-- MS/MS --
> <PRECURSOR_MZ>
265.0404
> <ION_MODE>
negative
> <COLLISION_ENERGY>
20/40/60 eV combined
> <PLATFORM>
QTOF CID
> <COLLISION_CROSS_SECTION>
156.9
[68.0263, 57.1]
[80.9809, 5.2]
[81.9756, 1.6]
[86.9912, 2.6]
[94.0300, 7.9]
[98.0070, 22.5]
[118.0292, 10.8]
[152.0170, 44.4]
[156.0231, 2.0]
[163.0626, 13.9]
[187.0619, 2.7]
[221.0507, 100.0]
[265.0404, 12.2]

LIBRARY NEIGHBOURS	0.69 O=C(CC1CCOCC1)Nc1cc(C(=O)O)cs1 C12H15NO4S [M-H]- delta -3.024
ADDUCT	[M-H]-
CANDIDATE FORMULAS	C8H4F2N8O (+0.2 ppm), C10H10N4O3S (+1.2 ppm), C10H13ClF2N2S (+7.8 ppm); 40 CHNOPSFCl formulas within 10 ppm
FORMULA	C10H10N4O3S
SMILES	O=C(CCn1cncn1)Nc1cc(C(=O)O)cs1
